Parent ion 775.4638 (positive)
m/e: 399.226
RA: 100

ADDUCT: [2M+Na]+
FORMULA: C21H32N2O4
FRAGMENTS: 399.226 C21H32N2NaO4+
INSTRUMENT: Bruker timsTOF Pro 2
COLLISION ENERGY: 40 eV
CCS: 282.7
